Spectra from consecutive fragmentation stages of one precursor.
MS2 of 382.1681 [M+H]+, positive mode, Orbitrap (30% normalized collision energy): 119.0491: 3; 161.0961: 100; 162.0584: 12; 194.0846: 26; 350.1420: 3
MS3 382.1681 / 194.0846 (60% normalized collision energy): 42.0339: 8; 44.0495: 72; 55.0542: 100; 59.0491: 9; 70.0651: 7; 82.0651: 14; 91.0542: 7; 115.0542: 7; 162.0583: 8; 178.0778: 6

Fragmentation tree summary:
C19H28NO5S+, minus C12H12O2 gives C7H16NO3S+
Give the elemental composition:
C19H27NO5S
SMILES:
C1(N(CCOC)C(=O)C2CC(C)(C)Oc3ccccc32)CCS(=O)(=O)C1
Compound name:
N-(1,1-dioxo-1lambda6-thiolan-3-yl)-N-(2-methoxyethyl)-2,2-dimethyl-3,4-dihydro-2H-1-benzopyran-4-carboxamide
